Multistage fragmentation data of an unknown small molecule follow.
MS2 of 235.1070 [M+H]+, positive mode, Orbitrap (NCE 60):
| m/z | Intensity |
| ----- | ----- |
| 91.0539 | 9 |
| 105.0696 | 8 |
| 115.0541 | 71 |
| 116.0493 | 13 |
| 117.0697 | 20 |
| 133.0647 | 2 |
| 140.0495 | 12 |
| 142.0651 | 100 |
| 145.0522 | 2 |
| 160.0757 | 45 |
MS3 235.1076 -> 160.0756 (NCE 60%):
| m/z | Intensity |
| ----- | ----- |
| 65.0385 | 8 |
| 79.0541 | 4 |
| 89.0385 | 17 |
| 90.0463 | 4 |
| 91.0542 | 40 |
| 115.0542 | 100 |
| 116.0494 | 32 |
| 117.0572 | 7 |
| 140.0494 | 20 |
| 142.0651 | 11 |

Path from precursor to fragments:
C12H15N2O3+ -(C2H5NO2)-> C10H10NO+
formula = C12H14N2O3
smiles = O=C(O)CNC(=O)N1CCc2ccccc2C1
name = 2-[(1,2,3,4-tetrahydroisoquinoline-2-carbonyl)amino]acetic acid
